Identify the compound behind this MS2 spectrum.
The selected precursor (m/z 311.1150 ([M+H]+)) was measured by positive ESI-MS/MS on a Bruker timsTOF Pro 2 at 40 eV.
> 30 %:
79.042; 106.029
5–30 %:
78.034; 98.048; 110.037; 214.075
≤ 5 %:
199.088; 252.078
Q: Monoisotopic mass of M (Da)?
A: 310.1066
Q: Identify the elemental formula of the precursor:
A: C16H15N4O3+
Q: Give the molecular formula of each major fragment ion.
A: 214.075 C12H10N2O2+; 106.029 C6H4NO+; 98.048 C4H6N2O+; 79.042 C5H5N+; 78.034 C5H4N+
Q: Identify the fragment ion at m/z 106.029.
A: C6H4NO+
Q: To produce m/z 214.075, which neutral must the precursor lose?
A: C4H5N2O
Q: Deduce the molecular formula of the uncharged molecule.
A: C16H14N4O3
Q: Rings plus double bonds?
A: 12
Q: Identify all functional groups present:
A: amide; benzene ring; pyridine
Q: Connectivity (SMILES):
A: c1cc(NC(=O)c2ccncc2)ccc1OCc1nnc(C)o1
